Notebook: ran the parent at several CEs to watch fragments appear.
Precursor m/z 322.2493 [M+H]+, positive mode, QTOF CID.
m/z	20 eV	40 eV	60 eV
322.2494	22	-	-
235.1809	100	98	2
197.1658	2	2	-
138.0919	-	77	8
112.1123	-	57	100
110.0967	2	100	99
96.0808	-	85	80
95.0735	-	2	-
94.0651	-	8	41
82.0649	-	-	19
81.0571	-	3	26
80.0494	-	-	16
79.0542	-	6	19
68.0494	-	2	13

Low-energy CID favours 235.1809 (C14H23N2O+), whereas high-energy CID favours 112.1123 (C7H14N+).
What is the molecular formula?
C18H31N3O2
Proposed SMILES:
CC(C)(C)c1cnc(CN2CCC(CN3CCOCC3)CC2)o1
Compound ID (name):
4-({1-[(5-tert-butyl-1,3-oxazol-2-yl)methyl]piperidin-4-yl}methyl)morpholine
